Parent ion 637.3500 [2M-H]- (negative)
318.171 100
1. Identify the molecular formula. C18H25NO4
2. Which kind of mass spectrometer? Bruker timsTOF Pro 2
3. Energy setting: 20 eV
4. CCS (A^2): 262.6
